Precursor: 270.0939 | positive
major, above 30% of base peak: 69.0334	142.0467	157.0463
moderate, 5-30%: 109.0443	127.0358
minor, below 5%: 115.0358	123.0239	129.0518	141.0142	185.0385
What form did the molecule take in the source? [M+H]+
Candidate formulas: C13H13F2NO3 (+1.0 ppm), C19H11NO (+9.5 ppm), C6H16FN7S2 (-9.8 ppm); 23 CHNOPSFCl formulas within 10 ppm
Formula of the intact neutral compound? C13H13F2NO3
Indicative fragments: 109.0443 = fluorobenzyl
Annotation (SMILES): COC(=O)C(NC(=O)C1CC1)c1cc(F)ccc1F
MS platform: Bruker timsTOF Pro 2
Collision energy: 40 eV
Collision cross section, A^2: 154.9
